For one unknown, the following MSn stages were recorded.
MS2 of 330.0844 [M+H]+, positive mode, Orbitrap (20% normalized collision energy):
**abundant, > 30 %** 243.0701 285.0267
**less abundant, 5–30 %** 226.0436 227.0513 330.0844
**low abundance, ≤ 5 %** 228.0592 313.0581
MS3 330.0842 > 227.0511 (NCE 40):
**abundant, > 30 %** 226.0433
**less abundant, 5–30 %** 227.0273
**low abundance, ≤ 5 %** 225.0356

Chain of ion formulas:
C15H16N5S2+ -(C3H7N2S)-> C12H9N3S+
Q: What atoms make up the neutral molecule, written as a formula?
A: C15H15N5S2
Q: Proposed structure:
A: c1ccccc1-c1csc2ncnc(NNC(=S)NCC)c12
